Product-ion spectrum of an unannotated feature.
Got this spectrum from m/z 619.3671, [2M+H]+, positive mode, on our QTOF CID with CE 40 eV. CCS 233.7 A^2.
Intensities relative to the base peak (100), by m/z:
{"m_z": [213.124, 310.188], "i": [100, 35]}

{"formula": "C14H23N5O3", "groups": "carboxylic acid, urea, piperidine", "smiles": "N1(C(=O)NCCn2cnnc2CC)CCC(C)(C(=O)O)CC1"}
